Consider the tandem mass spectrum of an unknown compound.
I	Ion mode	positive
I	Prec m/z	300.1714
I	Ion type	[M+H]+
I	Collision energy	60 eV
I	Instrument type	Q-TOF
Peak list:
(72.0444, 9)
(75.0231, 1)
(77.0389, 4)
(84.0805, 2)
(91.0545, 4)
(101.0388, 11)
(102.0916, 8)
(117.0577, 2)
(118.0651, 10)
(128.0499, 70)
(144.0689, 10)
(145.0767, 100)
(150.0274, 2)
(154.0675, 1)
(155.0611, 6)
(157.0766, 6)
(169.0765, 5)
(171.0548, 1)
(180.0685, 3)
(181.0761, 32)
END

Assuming [M+H]+, subtracting the adduct gives 300.1714 - 1.0073 = 299.1641 Da for the neutral.
The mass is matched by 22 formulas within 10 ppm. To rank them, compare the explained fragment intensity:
C17H21N3O2 +2.5 ppm, 98%
C8H23FN7O2P +2.1 ppm, 87%
C10H18FN9O +7.7 ppm, 70%
With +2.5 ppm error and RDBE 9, C17H21N3O2 fits the fragments better than the alternatives.
Product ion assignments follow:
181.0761 C12H9N2+, loss of C5H13NO2
157.0766 C10H9N2+, loss of C7H13NO2
155.0611 C10H7N2+, loss of C7H15NO2
145.0767 C9H9N2+, loss of C8H13NO2
144.0689 C9H8N2+, loss of C8H14NO2
128.0499 C9H6N+, loss of C8H16N2O2
118.0651 C8H8N+, loss of C9H14N2O2
102.0916 C5H12NO+, loss of C12H10N2O
72.0444 C3H6NO+, loss of C14H16N2O
Annotation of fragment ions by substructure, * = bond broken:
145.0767 *Nc1cccc2cccnc12
144.0689 *Nc1cccc2cccnc12
128.0499 *c1cccc2cccnc12
102.0916 *NC(=O)C(C)(C)C
Conclusion: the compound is CC(C)(C)C(=O)NCCC(=O)Nc1cccc2cccnc12, formula C17H21N3O2.
